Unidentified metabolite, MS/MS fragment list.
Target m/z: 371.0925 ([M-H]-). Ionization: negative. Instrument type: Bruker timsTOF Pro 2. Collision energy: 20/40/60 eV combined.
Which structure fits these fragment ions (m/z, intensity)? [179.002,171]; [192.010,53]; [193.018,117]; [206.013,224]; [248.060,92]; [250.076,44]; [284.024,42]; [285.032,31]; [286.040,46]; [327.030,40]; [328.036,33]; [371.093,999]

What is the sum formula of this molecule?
C18H17ClN4O3
Assigned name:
N-[(7-chloro-4-oxo-3,4-dihydroquinazolin-2-yl)methyl]-2-oxo-N-propyl-1,2-dihydropyridine-4-carboxamide
What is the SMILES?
CCCN(Cc1nc2cc(Cl)ccc2c(=O)[nH]1)C(=O)c1cc[nH]c(=O)c1
